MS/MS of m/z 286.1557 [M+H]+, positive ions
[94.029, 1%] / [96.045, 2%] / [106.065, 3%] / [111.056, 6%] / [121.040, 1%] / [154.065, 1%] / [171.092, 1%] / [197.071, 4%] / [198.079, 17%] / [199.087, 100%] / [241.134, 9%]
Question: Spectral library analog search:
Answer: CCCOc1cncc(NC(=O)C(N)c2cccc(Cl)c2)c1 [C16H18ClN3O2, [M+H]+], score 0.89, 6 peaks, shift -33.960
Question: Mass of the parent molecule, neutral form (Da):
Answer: 285.1477
Question: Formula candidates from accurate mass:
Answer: C13H20FN3O3 (-1.6 ppm), C7H21FN7O2P (+2.1 ppm), C16H19N3O2 (+2.4 ppm), C11H25FNO4P (-7.4 ppm), C9H24FN5S2 (+9.5 ppm); 20 CHNOPSFCl formulas within 10 ppm
Question: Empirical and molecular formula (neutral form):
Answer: C16H19N3O2
Question: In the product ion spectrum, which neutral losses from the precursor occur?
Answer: CH3NO (formamide (or NH3 + CO)) to 241.134
Question: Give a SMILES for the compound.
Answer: CCCOc1cncc(NC(=O)C(N)c2ccccc2)c1
Question: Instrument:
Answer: Bruker timsTOF Pro 2
Question: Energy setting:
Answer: 40 eV
Question: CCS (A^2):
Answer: 177.1
